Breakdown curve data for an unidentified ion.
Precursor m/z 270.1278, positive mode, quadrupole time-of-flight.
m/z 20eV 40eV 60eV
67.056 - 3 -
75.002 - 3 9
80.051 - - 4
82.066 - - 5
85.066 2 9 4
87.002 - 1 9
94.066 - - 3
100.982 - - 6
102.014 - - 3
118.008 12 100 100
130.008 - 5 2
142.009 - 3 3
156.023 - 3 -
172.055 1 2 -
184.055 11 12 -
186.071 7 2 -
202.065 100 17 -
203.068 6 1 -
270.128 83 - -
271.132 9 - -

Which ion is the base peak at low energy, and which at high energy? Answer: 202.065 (C7H12N3O2S+) and 118.008 (C2H4N3OS+), respectively.
adduct: [M+H]+
fragments: 202.065 C7H12N3O2S+, 184.055 C7H10N3OS+, 118.008 C2H4N3OS+
formula: C12H19N3O2S
name: 3-(cyclopentylsulfanyl)-4-[(oxolan-2-yl)methyl]-4,5-dihydro-1H-1,2,4-triazol-5-one
smiles: n1(CC2CCCO2)c(SC2CCCC2)n[nH]c1=O
